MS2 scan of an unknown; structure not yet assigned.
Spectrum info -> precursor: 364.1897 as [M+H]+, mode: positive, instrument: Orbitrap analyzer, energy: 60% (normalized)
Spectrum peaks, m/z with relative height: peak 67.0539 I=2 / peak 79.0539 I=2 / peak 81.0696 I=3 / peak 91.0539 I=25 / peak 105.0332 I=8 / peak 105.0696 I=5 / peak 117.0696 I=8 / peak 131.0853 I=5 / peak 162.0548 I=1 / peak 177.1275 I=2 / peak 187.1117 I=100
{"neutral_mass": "363.1834", "precursor_ion": "C23H26NO3+", "fragments": "187.1117 C13H15O+; 105.0332 C7H5O+; 91.0539 C7H7+", "diagnostic_ions": "105.0332 = benzoyl, 91.0539 = benzyl/tropylium", "formula": "C23H25NO3", "rdbe": "12", "groups": "lactam, ketone, alcohol, benzene ring", "smiles": "Cc1ccc2c(c1)C(O)(CC(=O)c1ccc(C3CCCCC3)cc1)C(=O)N2"}
